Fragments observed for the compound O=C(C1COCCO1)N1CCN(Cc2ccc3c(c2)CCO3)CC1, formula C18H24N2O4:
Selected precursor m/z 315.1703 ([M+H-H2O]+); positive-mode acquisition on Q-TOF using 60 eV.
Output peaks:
121.065 67
106.041 11
95.013 71
91.054 100
78.046 31
77.039 29
65.039 10
CCS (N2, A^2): 175.4
